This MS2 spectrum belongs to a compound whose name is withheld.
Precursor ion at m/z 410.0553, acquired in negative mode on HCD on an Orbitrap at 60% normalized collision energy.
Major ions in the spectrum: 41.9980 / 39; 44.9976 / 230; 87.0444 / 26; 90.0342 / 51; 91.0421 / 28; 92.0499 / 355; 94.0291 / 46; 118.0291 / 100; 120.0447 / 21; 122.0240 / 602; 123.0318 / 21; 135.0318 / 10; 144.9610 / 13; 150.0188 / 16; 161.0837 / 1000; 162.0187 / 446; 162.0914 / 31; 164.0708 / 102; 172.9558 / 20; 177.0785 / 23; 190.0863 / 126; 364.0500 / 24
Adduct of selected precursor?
[M+HCOO]-
Provide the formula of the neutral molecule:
C18H17Cl2NO3
Name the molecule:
3,4-dichlorobenzyl 3-(isobutyrylamino)benzoate
Connectivity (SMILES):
CC(C)C(=O)Nc1cccc(C(=O)OCc2ccc(Cl)c(Cl)c2)c1
